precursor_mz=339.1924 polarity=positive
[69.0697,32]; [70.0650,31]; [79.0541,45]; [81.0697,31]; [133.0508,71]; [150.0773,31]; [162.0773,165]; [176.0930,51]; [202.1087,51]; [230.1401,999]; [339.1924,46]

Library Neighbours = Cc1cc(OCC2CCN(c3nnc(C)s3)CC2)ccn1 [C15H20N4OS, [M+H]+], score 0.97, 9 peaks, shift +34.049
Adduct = [M+H]+
Neutral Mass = 338.1855
Formula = C18H22N6O
Smiles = Cc1cccnc1OCC1CCN(c2ncnc3c2cnn3C)CC1
Instrument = Orbitrap ID-X, MSn scans merged into one pseudo-MS2
Collision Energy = stepped or merged NCE 20/30/40/60
